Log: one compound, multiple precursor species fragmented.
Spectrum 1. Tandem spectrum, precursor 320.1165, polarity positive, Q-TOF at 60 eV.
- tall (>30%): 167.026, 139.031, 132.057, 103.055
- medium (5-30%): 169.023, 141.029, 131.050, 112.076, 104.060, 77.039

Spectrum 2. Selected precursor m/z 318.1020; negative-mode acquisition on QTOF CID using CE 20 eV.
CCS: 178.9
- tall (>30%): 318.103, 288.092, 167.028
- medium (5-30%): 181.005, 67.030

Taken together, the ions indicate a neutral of 319.1092 from 320.1165 as [M+H]+; 319.1093 from 318.1020 as [M-H]-.
FORMULA	C16H18ClN3O2
FRAGMENTS	from the [M-H]- precursor, 288.092 C15H15ClN3O-, 181.005 C9H6ClO2-, 167.028 C9H8ClO-, 67.030 C3H3N2-
SMILES	c1(Cl)ccc2c(c1)CC(C(=O)NCCCn1ccnc1)CO2
